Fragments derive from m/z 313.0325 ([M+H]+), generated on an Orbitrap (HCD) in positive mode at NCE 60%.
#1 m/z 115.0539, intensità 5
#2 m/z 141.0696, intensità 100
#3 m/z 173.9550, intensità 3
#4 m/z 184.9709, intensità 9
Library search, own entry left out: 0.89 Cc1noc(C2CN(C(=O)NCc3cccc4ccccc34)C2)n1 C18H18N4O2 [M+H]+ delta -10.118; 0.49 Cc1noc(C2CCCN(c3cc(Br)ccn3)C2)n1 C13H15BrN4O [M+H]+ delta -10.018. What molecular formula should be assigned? C16H13BrN2. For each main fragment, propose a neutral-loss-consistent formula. 184.9709 C6H6BrN2+; 141.0696 C11H9+. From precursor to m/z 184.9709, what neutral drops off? C10H8. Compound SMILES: Brc1ccc(NCc2cccc3ccccc23)nc1.
